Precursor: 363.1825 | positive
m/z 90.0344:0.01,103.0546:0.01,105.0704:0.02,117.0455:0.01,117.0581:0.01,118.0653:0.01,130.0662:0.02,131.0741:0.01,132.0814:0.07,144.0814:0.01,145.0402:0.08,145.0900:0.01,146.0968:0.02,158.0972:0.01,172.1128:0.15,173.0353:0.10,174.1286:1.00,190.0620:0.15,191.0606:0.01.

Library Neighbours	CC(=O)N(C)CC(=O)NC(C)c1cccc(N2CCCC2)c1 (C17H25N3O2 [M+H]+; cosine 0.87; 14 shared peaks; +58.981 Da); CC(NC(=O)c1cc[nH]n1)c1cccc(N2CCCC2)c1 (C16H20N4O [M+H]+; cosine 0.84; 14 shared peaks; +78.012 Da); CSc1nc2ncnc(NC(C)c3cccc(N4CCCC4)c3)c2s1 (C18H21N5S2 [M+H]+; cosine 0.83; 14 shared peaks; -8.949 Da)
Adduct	[M+H]+
Candidate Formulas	C18H23FN4O3 (-0.5 ppm), C13H24ClFN8O (+1.8 ppm), C21H22N4O2 (+2.6 ppm), C26H22N2 (-8.5 ppm); 65 CHNOPSFCl formulas within 10 ppm
Formula	C21H22N4O2
Fragments	190.0620 C9H8N3O2+; 174.1286 C12H16N+; 172.1128 C12H14N+
Smiles	C(C)(NC(=O)c1n[nH]c2ccccc2c1=O)c1cccc(N2CCCC2)c1
Instrument	Bruker timsTOF Pro 2
Collision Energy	stepped 20/40/60 eV
Ccs	196.9
